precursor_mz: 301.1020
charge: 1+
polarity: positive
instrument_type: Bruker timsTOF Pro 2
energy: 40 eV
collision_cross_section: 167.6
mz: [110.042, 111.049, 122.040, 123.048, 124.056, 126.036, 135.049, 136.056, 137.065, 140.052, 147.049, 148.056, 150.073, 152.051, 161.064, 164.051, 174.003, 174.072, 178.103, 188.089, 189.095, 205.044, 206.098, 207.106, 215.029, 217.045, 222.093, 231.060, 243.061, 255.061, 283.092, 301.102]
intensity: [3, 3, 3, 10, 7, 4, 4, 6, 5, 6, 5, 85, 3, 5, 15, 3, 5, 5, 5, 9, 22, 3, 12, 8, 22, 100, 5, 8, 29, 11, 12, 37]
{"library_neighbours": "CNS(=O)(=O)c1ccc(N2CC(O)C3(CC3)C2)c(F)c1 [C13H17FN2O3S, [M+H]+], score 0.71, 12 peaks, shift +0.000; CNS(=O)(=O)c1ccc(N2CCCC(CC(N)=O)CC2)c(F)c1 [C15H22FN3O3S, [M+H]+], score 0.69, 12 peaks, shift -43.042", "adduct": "[M+H]+", "formula": "C13H17FN2O3S", "smiles": "c1cc(N2CC3CCC(C2)O3)c(F)cc1S(=O)(=O)NC", "name": "3-fluoro-N-methyl-4-{8-oxa-3-azabicyclo[3.2.1]octan-3-yl}benzene-1-sulfonamide"}
